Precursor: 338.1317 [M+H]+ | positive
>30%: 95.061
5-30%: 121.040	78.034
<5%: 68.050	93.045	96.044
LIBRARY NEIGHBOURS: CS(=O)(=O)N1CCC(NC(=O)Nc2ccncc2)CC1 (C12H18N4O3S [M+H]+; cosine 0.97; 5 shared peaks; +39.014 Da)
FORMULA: C16H17F2N3O3
FRAGMENTS: 121.040 C6H5N2O+, 95.061 C5H7N2+, 78.034 C5H4N+
SMILES: COc1ccc(CCNC(=O)Nc2ccncc2)cc1OC(F)F
INSTRUMENT: Bruker timsTOF Pro 2
COLLISION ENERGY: 60 eV
CCS: 174.1
